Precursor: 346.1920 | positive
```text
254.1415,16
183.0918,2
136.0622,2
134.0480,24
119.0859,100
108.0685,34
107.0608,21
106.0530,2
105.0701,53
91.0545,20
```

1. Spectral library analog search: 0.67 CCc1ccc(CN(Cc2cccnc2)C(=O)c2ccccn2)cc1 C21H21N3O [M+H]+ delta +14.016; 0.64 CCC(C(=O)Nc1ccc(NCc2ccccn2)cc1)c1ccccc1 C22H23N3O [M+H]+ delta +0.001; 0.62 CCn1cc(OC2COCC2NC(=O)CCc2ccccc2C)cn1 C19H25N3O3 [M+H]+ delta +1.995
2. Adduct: [M+H]+
3. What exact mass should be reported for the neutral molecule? 345.1841
4. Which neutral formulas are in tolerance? C22H23N3O (+1.8 ppm), C11H25F2N5O5 (+6.8 ppm), C16H28ClN3O3 (+8.1 ppm), C13H26F3N3O4 (-8.2 ppm); 36 CHNOPSFCl formulas within 10 ppm
5. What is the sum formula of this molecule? C22H23N3O
6. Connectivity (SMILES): CC(C)(C(=O)Nc1ccc(NCc2ccccn2)cc1)c1ccccc1
7. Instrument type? Bruker timsTOF Pro 2
8. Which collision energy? 40 eV
9. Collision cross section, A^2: 197.4
